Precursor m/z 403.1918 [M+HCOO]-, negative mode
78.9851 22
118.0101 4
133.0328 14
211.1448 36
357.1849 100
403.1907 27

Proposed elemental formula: C17H30N2O4S. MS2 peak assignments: 357.1849 C17H29N2O4S-, 211.1448 C11H19N2O2-, 133.0328 C5H9O2S-, 118.0101 C4H6O2S-, 78.9851 CH3O2S-. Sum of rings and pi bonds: 4. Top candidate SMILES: CS(=O)(=O)C1CCCN(C(=O)NC2CCOC3(CCCCC3)C2)C1. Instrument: Bruker timsTOF Pro 2. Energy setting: stepped 20/40/60 eV. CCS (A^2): 199.3.
